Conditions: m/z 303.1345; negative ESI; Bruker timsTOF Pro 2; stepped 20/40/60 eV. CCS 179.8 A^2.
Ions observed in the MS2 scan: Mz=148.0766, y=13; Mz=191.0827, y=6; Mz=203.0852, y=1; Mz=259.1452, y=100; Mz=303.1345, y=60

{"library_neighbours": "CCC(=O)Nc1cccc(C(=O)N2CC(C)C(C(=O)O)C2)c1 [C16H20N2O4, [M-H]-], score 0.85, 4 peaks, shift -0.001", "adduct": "[M-H]-", "formula": "C16H20N2O4", "neutral_losses": "CO2 (carbon dioxide) to 259.1452", "groups": "carboxylic acid; amide; benzene ring; pyrrolidine", "smiles": "CC(=O)NCc1ccc(C(=O)N2CCC(C)(C(=O)O)C2)cc1"}
